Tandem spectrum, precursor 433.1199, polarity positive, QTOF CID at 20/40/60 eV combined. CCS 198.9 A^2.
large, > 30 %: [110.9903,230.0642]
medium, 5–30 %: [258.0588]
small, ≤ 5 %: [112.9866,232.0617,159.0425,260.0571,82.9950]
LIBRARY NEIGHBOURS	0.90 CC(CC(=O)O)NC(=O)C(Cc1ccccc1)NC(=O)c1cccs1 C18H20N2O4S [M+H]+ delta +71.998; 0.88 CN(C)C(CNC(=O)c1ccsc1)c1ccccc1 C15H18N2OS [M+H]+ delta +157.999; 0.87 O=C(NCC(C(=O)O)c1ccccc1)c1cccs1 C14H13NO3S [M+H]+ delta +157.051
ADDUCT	[M+H]+
FORMULA	C22H19F3N2O2S
PRECURSOR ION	C22H20F3N2O2S+
FRAGMENTS	258.0588 C14H12NO2S+, 110.9903 C5H3OS+
GROUPS	amide, benzene ring, thiophene, trifluoromethyl
SMILES	O=C(NC(Cc1ccccc1)C(=O)NCc1cccc(C(F)(F)F)c1)c1cccs1
